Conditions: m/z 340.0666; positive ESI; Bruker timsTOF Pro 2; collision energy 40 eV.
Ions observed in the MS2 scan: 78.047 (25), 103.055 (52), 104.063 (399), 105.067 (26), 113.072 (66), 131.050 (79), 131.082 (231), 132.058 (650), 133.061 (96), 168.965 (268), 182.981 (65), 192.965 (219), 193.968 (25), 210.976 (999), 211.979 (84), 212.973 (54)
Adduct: [M+H]+
Neutral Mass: 339.0582
Formula: C14H18BrN3O2
Fragments: 210.976 C9H8BrO+, 192.965 C9H6Br+, 168.965 C7H6Br+, 131.050 C9H7O+, 104.063 C8H8+
Rdbe: 7
Groups: amide, urea, benzene ring, aryl bromide
Smiles: CCc1ccc(Br)cc1C(=O)N1CC(NC(=O)NC)C1
Name: 1-[1-(5-bromo-2-ethylbenzoyl)azetidin-3-yl]-3-methylurea
